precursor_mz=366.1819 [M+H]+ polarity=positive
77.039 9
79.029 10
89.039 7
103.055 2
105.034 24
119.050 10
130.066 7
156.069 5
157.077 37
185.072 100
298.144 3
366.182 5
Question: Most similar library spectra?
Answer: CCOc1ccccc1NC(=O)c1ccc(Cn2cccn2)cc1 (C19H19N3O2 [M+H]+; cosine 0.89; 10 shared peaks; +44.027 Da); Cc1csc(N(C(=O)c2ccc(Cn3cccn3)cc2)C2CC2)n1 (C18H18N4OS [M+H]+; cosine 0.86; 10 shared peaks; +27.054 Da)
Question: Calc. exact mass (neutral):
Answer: 365.1739
Question: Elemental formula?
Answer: C21H23N3O3
Question: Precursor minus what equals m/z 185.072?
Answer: C10H15NO2
Question: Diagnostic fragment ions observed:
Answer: 105.034 = benzoyl, 77.039 = phenyl
Question: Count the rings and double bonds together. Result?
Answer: 12
Question: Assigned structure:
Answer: c1(Cn2cccn2)ccc(C(=O)Nc2cc(OCC)ccc2OCC)cc1
Question: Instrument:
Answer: Bruker timsTOF Pro 2
Question: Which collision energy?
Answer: 20/40/60 eV combined
Question: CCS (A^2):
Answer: 196.8
